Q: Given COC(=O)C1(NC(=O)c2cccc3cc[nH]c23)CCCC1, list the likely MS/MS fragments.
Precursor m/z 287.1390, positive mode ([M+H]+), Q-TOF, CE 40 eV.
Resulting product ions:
> 30 %: [116.050 [C8H6N+] / 144.045 [C9H6NO+]]
≤ 5 %: [89.039]
Ion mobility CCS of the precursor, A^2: 165.2
